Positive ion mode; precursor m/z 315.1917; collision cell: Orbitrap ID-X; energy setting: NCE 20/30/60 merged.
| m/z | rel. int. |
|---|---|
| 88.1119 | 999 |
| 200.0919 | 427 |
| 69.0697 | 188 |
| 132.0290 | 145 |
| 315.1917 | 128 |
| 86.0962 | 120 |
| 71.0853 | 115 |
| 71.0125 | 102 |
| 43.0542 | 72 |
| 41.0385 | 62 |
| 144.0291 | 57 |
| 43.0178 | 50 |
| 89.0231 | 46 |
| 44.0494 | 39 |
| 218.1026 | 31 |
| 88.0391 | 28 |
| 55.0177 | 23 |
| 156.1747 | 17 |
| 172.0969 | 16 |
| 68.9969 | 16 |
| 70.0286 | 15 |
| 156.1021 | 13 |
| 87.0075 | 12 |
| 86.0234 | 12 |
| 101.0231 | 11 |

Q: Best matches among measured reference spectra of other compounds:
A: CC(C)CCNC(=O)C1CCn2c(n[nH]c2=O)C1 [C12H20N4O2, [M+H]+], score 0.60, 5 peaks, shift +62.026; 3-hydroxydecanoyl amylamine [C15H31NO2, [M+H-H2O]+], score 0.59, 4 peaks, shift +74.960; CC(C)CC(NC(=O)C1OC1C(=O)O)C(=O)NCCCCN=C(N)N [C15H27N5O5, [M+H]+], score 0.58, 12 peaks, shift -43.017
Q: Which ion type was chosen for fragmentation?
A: [M+H]+
Q: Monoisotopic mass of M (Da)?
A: 314.1842
Q: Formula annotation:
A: C15H26N2O5
Q: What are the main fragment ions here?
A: 200.0919 C9H14NO4+, 132.0290 C4H6NO4+, 88.1119 C5H14N+, 86.0962 C5H12N+, 71.0853 C5H11+, 71.0125 C3H3O2+, 69.0697 C5H9+, 43.0542 C3H7+
Q: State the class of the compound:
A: Carboxylic acids and derivatives / Amino acids, peptides, and analogues
Q: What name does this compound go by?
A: e-64c
Q: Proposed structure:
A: CC(C)CCNC(=O)C(CC(C)C)NC(=O)C1OC1C(=O)O
